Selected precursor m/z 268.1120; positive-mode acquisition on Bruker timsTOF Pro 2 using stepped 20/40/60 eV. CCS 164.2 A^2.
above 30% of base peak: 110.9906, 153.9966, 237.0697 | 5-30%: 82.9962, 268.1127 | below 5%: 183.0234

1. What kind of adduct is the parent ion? [M+H]+
2. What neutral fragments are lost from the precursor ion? CH5N (methylamine) to 237.0697
3. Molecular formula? C12H17N3O2S
4. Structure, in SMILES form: CNC1CCCN(C(=O)c2ccc(C(N)=O)s2)C1
